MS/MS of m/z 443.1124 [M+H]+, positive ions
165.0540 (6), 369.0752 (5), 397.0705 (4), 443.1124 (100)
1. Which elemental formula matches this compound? C19H26N2O4S3
2. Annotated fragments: 397.0705 C17H21N2O3S3+, 369.0752 C16H21N2O2S3+
3. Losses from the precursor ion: C2H6O (ethanol) to 397.0705
4. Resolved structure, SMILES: CCOC(=O)C1CCN(S(=O)(=O)c2cc(-c3nc(C(C)(C)C)cs3)cs2)CC1
5. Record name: ETHYL 1-{[4-(4-TERT-BUTYL-1,3-THIAZOL-2-YL)THIOPHEN-2-YL]SULFONYL}PIPERIDINE-4-CARBOXYLATE
6. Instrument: Orbitrap ID-X
7. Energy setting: NCE 20
